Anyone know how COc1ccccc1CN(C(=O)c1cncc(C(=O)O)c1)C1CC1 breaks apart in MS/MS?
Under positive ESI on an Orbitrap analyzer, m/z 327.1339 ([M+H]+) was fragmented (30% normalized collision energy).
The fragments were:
major (30-100%): [121.0652 / 176.1080]
moderate (5-30%): [91.0546 / 93.0701 / 109.0651 / 152.0348 / 164.0709 / 179.0456 / 207.0772]
